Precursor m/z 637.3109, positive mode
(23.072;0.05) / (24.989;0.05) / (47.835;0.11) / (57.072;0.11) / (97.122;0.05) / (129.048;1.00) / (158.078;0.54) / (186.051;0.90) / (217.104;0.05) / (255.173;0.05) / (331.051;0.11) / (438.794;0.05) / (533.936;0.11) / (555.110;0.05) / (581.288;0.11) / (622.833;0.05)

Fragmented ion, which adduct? [2M+H]+
Elemental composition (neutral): C16H22N4OS
Fragmentation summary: 129.048 C5H9N2S+
Which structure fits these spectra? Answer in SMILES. Cc1ccccc1CCNC(=O)NCc1nnc(C(C)C)s1
Instrument: Bruker timsTOF Pro 2
Collision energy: 60 eV
CCS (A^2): 238.1
